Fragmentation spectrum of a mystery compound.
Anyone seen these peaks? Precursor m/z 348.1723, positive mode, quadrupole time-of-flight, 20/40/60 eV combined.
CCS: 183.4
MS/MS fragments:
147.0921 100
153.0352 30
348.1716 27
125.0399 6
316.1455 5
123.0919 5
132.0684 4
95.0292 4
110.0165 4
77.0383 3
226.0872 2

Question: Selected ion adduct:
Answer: [M+H]+
Question: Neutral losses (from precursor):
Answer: CH4O (methanol) to 316.1455
Question: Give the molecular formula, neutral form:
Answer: C18H22FN3O3
Question: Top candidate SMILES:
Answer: COc1cccc(C(=O)N2CC(OC)CC2c2nc(C)c(C)[nH]2)c1F
